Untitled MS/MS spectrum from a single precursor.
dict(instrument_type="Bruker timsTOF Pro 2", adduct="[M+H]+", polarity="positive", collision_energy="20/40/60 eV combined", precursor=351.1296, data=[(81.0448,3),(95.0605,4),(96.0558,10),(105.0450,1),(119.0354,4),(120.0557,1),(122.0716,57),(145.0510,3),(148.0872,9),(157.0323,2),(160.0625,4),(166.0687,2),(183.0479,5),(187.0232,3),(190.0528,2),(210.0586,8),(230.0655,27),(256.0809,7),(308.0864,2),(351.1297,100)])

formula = C14H13F3N8
name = 6-[4-(pyridazin-3-yl)piperazin-1-yl]-2-(trifluoromethyl)-9H-purine
smiles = FC(F)(F)c1nc(N2CCN(c3cccnn3)CC2)c2nc[nH]c2n1
